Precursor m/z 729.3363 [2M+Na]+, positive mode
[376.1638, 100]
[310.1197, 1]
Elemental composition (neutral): C20H23N3O3
Key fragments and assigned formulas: 376.1638 C20H23N3NaO3+
Top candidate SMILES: c1(NC(=O)C2CCN(C(=O)c3ccccn3)CC2)ccc(CCO)cc1
Compound: N-[4-(2-hydroxyethyl)phenyl]-1-(pyridine-2-carbonyl)piperidine-4-carboxamide
Which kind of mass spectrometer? Bruker timsTOF Pro 2
CE: 20/40/60 eV combined
Collision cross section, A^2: 256.8
